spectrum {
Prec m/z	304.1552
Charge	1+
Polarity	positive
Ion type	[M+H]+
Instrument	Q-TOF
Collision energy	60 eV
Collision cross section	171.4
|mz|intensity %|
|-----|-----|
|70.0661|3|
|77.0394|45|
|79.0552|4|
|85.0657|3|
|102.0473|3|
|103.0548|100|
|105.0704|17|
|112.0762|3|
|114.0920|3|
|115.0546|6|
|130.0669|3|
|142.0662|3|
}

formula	C17H21NO4
smiles	O=C(O)CCN(CC1CCCO1)C(=O)C1Cc2ccccc21
